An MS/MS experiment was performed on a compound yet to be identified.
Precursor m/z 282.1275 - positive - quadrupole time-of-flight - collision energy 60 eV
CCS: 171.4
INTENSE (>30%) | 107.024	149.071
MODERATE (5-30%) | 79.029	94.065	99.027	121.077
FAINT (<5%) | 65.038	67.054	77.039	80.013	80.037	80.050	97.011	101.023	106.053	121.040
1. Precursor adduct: [M+H]+
2. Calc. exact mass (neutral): 281.1198
3. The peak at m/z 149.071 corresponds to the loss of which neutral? C5H11NOS
4. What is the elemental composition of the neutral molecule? C13H19N3O2S
5. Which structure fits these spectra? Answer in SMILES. O=C(NCC1(O)CCSC1)c1cn2c(n1)CCCC2
